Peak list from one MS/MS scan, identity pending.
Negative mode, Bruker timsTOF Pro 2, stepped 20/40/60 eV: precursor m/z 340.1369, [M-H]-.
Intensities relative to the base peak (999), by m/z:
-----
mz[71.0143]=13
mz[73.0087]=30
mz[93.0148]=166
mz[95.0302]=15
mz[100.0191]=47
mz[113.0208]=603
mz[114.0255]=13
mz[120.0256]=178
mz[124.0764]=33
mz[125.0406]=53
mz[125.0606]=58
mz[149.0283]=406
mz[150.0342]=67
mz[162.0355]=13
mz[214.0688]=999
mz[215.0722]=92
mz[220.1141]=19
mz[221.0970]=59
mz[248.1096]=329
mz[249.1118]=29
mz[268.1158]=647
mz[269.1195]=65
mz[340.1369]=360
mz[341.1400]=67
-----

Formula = C17H21F2NO4
Smiles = O=C(O)CCN(Cc1cccc(F)c1F)C(=O)CC1CCOCC1
